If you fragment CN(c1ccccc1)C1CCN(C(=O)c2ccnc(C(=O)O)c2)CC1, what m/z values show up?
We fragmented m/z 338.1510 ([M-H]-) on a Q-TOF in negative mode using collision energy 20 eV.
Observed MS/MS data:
#mz  Intensity  annotation
294.160  100  C18H20N3O-
338.149  67  C19H20N3O3-
106.066  25  C7H8N-
266.167  10  C17H20N3-
122.024  4  C6H4NO2-
